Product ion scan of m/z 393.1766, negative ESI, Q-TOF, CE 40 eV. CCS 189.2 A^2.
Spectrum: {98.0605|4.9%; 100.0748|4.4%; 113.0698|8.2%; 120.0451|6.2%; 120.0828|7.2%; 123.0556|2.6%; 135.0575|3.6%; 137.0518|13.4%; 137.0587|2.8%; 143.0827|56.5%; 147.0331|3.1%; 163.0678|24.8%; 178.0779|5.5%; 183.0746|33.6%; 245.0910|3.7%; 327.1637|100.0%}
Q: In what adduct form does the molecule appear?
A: [M+HCOO]-
Q: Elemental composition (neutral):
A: C15H23F3N4O2
Q: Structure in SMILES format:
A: Cc1nn(CC(F)(F)F)c(C)c1C(C)NC(=O)N1CCCC1CO
